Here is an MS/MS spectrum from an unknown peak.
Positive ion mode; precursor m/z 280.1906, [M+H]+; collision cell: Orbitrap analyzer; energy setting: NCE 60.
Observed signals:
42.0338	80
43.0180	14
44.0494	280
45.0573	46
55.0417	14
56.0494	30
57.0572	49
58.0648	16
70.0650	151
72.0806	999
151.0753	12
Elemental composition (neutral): C16H25NO3. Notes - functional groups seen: ester, tertiary amine, benzene ring. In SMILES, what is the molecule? C(CN(C)C)Oc1cc(C)c(OC(C)=O)cc1C(C)C. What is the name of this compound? Moxisylyte.
